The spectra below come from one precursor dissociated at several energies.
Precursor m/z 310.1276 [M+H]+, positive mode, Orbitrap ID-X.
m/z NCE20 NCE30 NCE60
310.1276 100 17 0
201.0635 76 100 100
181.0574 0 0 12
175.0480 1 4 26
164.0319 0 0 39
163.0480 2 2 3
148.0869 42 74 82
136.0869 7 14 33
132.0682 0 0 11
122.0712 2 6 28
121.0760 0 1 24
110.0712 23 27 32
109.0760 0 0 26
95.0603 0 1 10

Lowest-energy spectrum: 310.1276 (C14H15F3N5+) on top. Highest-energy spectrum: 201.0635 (C9H8F3N2+) on top.
Fragments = 201.0635 C9H8F3N2+, 181.0574 C9H7F2N2+, 175.0480 C7H6F3N2+, 148.0869 C8H10N3+, 136.0869 C7H10N3+, 122.0712 C6H8N3+, 121.0760 C7H9N2+, 110.0712 C5H8N3+
Formula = C14H14F3N5
Smiles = Cc1cc(NC2CN(c3cc(C(F)(F)F)ccn3)C2)ncn1
